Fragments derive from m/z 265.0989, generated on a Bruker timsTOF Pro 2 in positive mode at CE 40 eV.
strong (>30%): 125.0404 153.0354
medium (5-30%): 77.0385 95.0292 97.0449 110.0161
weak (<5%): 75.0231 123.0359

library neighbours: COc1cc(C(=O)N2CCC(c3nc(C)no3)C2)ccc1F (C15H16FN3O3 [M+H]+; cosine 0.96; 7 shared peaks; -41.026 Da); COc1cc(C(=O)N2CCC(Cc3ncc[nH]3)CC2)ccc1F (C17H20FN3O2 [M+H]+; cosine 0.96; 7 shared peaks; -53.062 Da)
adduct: [M+H]+
candidate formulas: C15H17ClO2 (-0.3 ppm), C13H13FN2O3 (+2.3 ppm), C11H15F3N2S (+3.1 ppm), C9H12N8S (+4.0 ppm); 26 CHNOPSFCl formulas within 10 ppm
formula: C13H13FN2O3
groups: amide; methoxy; benzene ring; aryl fluoride
name: 3-fluoro-4-methoxy-N-[(5-methyl-1,2-oxazol-3-yl)methyl]benzamide
smiles: COc1ccc(C(=O)NCc2cc(C)on2)cc1F
